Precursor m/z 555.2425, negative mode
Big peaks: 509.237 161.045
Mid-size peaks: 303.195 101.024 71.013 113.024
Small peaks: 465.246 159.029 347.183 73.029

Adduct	[M+HCOO]-
Candidate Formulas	C16H32F6N10S (+1.3 ppm), C20H40Cl2N8OS (+3.9 ppm), C26H38O10 (-4.3 ppm), C20H39ClF4N4O2S (+4.8 ppm); 136 CHNOPSFCl formulas within 5 ppm
Formula	C26H38O10
Precursor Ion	C27H39O12-
Neutral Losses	CH2O2 (formic acid from the adduct) to 509.237
Class	Lipids and lipid-like molecules > Prenol lipids > Terpene glycosides
Smiles	C=C1CCC2C(C)(CO)C(OC3OC(CO)C(O)C(O)C3O)CCC2(C)C1C(=O)CC1=CCOC1=O
Instrument	Orbitrap ID-X
Collision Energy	NCE 20
